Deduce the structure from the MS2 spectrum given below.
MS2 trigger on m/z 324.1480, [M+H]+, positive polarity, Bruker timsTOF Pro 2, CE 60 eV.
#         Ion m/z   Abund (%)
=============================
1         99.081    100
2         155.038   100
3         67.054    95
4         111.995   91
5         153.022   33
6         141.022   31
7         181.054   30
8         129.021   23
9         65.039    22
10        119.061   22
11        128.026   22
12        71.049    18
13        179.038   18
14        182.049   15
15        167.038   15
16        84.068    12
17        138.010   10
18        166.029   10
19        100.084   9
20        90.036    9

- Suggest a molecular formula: C16H22ClN3O2
- Functional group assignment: amide; methoxy; aniline nitrogen; pyridine; piperazine; aryl chloride
- SMILES: COCC1(C(=O)N2CCN(c3ncccc3Cl)CC2)CCC1
- What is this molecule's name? 1-(3-chloropyridin-2-yl)-4-[1-(methoxymethyl)cyclobutanecarbonyl]piperazine
